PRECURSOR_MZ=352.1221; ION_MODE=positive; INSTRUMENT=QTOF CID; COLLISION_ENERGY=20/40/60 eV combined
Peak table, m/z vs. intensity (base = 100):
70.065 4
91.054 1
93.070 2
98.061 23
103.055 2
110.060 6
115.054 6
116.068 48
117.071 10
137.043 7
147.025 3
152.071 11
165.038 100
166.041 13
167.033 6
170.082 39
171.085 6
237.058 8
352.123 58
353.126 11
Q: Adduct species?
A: [M+H]+
Q: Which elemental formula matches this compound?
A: C17H21NO5S
Q: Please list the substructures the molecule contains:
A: carboxylic acid; amide; benzene ring; pyrrolidine
Q: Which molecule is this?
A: 1-[3-(2,3-dihydro-1H-indene-5-sulfonyl)propanoyl]pyrrolidine-3-carboxylic acid
Q: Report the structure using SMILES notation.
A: O=C(O)C1CCN(C(=O)CCS(=O)(=O)c2ccc3c(c2)CCC3)C1
